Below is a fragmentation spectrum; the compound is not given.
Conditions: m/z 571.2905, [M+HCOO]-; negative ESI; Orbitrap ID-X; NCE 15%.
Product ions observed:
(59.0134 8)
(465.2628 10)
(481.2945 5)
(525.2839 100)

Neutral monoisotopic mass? 526.2931. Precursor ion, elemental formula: C32H43O9-. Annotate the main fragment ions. 525.2839 C31H41O7-; 465.2628 C29H37O5-; 59.0134 C2H3O2-. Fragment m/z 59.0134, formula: C2H3O2-. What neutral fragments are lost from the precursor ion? CH2O2 (formic acid from the adduct) to 525.2839. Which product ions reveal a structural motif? 59.0134 = acetate or sugar cross-ring ion. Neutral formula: C31H42O7. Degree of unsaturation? 11. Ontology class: Steroids and steroid derivatives / Steroid esters. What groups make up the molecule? carboxylic acid, ester, ketone, alcohol, steroid-type tetracycle, prenyl. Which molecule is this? Helvolinic acid. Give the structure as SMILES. CC(=O)OC1CC2(C)C(CCC3C4(C)C=CC(=O)C(C)C4C(O)C(=O)C32C)C1=C(CCC=C(C)C)C(=O)O. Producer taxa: Chaetomidium setosum, Cephalosporium caerulens.
